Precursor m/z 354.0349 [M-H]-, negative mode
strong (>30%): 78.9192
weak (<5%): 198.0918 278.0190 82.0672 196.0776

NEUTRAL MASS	355.0419
FORMULA	C15H18BrNO4
PRECURSOR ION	C15H17BrNO4-
FRAGMENTS	278.0190 C13H13BrNO-; 198.0918 C13H12NO-; 78.9192 Br-
DIAGNOSTIC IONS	78.9192 = bromide
GROUPS	carboxylic acid; amide; methoxy; benzene ring; pyrrolidine; aryl bromide
SMILES	C1CN(C(=O)c2ccc(C)c(Br)c2)C(COC)(C(=O)O)C1
INSTRUMENT	Bruker timsTOF Pro 2
COLLISION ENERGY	40 eV
CCS	172.8
